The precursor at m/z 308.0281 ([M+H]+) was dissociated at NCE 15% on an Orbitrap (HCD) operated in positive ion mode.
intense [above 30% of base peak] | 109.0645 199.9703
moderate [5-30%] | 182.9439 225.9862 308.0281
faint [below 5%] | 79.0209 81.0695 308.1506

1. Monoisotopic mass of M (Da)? 307.0208
2. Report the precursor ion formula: C14H15BrNO2+
3. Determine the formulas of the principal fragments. 225.9862 C9H9BrNO+; 199.9703 C7H7BrNO+; 109.0645 C7H9O+
4. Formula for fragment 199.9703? C7H7BrNO+
5. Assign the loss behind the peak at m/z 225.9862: C5H6O
6. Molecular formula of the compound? C14H14BrNO2
7. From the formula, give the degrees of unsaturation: 8
8. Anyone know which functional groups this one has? amide; benzene ring; furan; aryl bromide
9. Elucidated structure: CC(Cc1ccoc1)NC(=O)c1cccc(Br)c1
